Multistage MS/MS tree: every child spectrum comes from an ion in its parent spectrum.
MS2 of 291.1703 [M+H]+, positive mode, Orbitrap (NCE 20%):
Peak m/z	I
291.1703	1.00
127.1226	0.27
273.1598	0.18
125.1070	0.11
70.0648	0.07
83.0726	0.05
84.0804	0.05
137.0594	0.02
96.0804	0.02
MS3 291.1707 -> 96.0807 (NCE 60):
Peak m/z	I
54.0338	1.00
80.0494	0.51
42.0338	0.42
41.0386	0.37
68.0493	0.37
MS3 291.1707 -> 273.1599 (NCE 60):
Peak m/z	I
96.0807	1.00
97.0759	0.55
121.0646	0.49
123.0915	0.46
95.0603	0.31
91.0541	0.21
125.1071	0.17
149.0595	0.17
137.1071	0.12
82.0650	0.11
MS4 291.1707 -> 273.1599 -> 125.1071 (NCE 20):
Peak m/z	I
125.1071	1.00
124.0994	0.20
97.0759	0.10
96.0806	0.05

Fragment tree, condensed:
C16H23N2O3+ -(C10H13NO3)-> C6H10N+
C16H23N2O3+ -(H2O)-> C16H21N2O2+ -(C9H8O2)-> C7H13N2+
formula	C16H22N2O3
smiles	O=C(COc1ccc(OC)cc1)N1CCN2CCCC2C1
